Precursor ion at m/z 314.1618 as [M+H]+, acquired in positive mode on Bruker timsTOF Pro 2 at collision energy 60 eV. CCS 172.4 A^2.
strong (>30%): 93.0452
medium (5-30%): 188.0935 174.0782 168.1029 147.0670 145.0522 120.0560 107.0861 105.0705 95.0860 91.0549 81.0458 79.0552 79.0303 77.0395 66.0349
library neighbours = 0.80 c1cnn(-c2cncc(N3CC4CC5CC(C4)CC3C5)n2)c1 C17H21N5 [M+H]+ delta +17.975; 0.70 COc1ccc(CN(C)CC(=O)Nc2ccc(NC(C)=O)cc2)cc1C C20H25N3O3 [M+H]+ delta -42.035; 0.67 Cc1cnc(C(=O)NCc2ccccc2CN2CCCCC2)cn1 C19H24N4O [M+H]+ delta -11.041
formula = C16H19N5O2
groups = carboxylic acid; pyrazole
smiles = O=C(O)C1CC2CCC1CN(c1cncc(-n3cccn3)n1)C2
